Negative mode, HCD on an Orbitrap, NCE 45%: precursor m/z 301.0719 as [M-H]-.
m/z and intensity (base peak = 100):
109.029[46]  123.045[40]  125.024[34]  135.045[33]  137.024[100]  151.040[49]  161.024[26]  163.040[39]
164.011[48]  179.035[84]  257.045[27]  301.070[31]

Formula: C16H14O6
Candidate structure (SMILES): Oc1cc2c(cc1O)C1c3ccc(O)c(O)c3OCC1(O)C2
Identity: Hematoxylin
